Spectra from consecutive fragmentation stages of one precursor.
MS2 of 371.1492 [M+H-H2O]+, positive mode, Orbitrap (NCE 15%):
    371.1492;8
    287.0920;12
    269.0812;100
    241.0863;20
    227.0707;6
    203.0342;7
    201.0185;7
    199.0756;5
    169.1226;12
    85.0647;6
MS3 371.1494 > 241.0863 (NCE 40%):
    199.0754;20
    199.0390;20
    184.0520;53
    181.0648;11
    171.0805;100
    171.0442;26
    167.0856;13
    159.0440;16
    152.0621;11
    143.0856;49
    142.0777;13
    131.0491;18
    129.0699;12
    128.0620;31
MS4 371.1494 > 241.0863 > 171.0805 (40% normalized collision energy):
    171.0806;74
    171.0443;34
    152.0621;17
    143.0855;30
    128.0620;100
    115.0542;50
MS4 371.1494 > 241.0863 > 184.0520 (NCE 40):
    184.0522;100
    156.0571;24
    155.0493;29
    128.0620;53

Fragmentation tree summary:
C21H23O6+ -(C6H10O3)-> C15H13O3+ -(C3H5O)-> C12H8O2+
1. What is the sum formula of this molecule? C21H24O7
2. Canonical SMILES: CC(C)CC(=O)OC(COc1c2occc2cc2ccc(=O)oc12)C(C)(C)O
3. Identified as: Heraclenol 2'-O-isovalerate
